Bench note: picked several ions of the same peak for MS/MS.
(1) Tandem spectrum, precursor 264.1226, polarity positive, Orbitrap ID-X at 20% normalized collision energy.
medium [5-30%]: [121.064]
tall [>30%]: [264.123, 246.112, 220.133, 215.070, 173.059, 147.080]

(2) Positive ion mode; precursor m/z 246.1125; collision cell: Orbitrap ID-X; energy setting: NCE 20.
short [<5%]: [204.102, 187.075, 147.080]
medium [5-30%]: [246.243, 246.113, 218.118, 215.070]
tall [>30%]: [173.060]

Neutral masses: 263.1153 from 264.1226 as [M+H]+; 263.1158 from 246.1125 as [M+H-H2O]+.
- What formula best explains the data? C14H17NO4
- Major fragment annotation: from the [M+H]+ precursor, 246.112 C14H16NO3+, 220.133 C13H18NO2+, 215.070 C13H11O3+, 173.059 C11H9O2+, 147.080 C10H11O+
- Proposed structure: COc1ccc(C2C(C(=O)O)CCC(=O)N2C)cc1
